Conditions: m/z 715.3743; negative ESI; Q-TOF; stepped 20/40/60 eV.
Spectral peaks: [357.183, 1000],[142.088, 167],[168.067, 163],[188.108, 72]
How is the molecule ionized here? [2M-H]-
Neutral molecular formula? C20H26N2O4
Major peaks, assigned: 357.183 C20H25N2O4-; 188.108 C12H14NO-; 168.067 C8H10NO3-; 142.088 C7H12NO2-
What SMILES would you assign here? Cc1ccc(N2CCC(C(=O)NC3CCC(C(=O)O)CC3)C2=O)cc1C
